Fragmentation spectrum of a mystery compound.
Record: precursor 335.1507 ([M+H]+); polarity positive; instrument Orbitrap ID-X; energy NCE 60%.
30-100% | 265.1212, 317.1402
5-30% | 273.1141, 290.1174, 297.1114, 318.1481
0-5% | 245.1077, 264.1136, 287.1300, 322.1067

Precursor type [M+H]+; M(neutral) = 335.1507 - 1.0073 = 334.1434 Da.
Within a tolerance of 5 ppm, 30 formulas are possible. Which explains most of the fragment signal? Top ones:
C12H23F4N2O2P +0.3 ppm, 94%
C10H20FN8O2P +1.0 ppm, 94%
C19H18N4O2 +1.3 ppm, 94%
C11H19F5N4O2 +1.8 ppm, 94%
C9H16F2N10O2 +2.5 ppm, 92%
Tie-break: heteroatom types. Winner C19H18N4O2 (+1.3 ppm, RDBE 13); runner-up C11H19F5N4O2 needs more element kinds.
What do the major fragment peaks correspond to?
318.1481 C19H18N4O+, loss of HO
317.1402 C19H17N4O+, loss of water (H2O)
287.1300 C18H15N4+, loss of CH4O2
273.1141 C17H13N4+, loss of C2H6O2
Candidate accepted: OCCn1cc(-c2ccc3c(c2)CCC3=NO)c(-c2ccncc2)n1, C19H18N4O2.
